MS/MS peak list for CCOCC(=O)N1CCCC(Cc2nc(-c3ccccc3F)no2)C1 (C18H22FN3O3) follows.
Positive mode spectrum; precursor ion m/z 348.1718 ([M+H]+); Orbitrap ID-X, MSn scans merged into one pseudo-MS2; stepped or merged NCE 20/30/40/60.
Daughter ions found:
strong (>30%): 149.051 184.133 274.135 348.171
medium (5-30%): 71.049 75.023 123.035 126.091
